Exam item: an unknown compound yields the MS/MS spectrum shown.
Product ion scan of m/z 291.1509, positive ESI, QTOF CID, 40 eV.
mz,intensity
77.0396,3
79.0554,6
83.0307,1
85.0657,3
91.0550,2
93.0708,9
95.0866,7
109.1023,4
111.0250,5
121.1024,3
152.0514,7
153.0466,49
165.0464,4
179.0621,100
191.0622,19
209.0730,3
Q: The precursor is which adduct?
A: [M+H]+
Q: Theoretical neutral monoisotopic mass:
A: 290.1431
Q: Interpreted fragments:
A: 191.0622 C10H8FN2O+; 179.0621 C9H8FN2O+; 153.0466 C7H6FN2O+; 109.1023 C8H13+; 95.0866 C7H11+
Q: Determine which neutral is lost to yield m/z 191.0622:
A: C6H12O
Q: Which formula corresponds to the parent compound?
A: C16H19FN2O2
Q: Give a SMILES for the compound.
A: Fc1ccc2oc(NC3CCOC4(CCCC4)C3)nc2c1
